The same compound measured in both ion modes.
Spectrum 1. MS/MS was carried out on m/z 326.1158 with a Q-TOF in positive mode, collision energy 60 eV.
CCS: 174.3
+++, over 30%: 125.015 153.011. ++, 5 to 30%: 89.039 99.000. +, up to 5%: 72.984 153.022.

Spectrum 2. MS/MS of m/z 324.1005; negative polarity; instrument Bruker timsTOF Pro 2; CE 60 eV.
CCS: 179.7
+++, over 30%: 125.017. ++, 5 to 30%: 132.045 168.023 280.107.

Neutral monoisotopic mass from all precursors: 325.1085 from 326.1158 as [M+H]+, 325.1078 from 324.1005 as [M-H]-.
State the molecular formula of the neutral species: C16H20ClNO4. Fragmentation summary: from the [M-H]- precursor, 168.023 C8H7ClNO-; 132.045 C8H6NO-; 125.017 C7H6Cl-. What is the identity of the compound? 2-(4-{[(4-chloro-3-methylphenyl)formamido]methyl}oxan-4-yl)acetic acid. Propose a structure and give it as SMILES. Cc1cc(C(=O)NCC2(CC(=O)O)CCOCC2)ccc1Cl.
